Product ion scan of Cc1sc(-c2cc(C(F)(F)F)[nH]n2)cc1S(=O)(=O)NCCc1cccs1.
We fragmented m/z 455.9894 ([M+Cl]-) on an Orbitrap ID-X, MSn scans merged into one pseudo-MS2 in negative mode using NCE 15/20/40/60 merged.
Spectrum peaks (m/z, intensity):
(63.9622 0.10) O2S-;(64.9700 0.29) HO2S-;(124.0224 1.00);(161.0177 0.12);(180.9926 0.09);(197.0330 0.21);(198.0407 0.19);(205.9117 0.10);(229.0046 0.24);(230.0125 0.60);(231.0203 0.90);(244.0156 0.10);(309.9930 0.51);(321.9930 0.12);(420.0124 0.97)
